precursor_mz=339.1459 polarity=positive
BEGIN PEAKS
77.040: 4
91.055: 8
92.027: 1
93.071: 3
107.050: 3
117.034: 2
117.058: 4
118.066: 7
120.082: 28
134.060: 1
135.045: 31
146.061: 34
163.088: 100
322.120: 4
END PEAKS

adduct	[M+H]+
candidate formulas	C15H19FN4O4 (-1.2 ppm), C17H26Cl2F2 (+2.0 ppm), C18H18N4O3 (+2.2 ppm), C9H21F3N4O6 (-8.0 ppm); 53 CHNOPSFCl formulas within 10 ppm
formula	C18H18N4O3
fragments	163.088 C9H11N2O+; 146.061 C9H8NO+; 120.082 C8H10N+; 118.066 C8H8N+; 91.055 C7H7+
smiles	COc1ccc(-c2nc(CNc3ccc(C(N)=O)c(C)c3)no2)cc1
instrument	Bruker timsTOF Pro 2
collision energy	40 eV
ccs	192.2
